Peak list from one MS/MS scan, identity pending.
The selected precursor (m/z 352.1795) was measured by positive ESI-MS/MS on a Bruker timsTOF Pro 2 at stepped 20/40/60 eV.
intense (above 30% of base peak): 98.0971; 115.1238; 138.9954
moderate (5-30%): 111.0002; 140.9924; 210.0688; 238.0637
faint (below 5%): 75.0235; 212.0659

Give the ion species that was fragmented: [M+H]+
Which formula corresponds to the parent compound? C18H26ClN3O2
Candidate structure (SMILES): CC(C)C(NC(=O)c1ccccc1Cl)C(=O)N1CCC(CN)CC1
